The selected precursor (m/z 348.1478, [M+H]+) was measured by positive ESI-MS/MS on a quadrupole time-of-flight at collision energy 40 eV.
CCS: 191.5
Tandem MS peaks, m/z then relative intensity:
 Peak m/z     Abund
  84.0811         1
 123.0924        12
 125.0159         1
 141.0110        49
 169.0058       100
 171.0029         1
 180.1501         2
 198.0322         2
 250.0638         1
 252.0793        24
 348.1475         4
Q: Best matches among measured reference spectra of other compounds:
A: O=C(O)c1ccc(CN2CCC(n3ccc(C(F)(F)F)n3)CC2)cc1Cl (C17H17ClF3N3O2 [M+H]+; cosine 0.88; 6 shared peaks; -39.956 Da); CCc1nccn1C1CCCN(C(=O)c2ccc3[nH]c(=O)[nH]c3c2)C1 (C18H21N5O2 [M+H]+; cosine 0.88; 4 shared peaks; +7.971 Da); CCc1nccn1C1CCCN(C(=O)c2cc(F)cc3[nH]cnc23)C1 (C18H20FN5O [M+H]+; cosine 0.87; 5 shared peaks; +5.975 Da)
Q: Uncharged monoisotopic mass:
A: 347.1401
Q: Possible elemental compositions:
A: C10H24Cl2FN7O (+0.5 ppm), C18H22ClN3O2 (+1.4 ppm), C8H23ClFN9OS (-3.9 ppm), C11H19ClFN9O (+5.8 ppm); 63 CHNOPSFCl formulas within 10 ppm
Q: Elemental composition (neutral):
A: C18H22ClN3O2
Q: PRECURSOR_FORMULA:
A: C18H23ClN3O2+
Q: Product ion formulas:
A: 252.0793 C13H15ClNO2+, 169.0058 C8H6ClO2+, 141.0110 C7H6ClO+
Q: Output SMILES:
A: CCn1cc(C2CCN(Cc3ccc(C(=O)O)c(Cl)c3)CC2)cn1
